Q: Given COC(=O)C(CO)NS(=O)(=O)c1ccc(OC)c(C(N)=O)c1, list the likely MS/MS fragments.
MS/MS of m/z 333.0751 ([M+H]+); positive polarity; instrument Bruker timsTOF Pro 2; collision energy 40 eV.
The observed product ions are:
95.050 (55), 102.056 (11) (C4H8NO2+), 107.037 (8) (C6H5NO+), 122.060 (15) (C7H8NO+), 134.031 (19), 135.034 (22), 150.055 (100) (C8H8NO2+), 166.050 (8), 199.007 (25) (C8H7O4S+), 215.001 (44), 256.028 (10) (C10H10NO5S+)
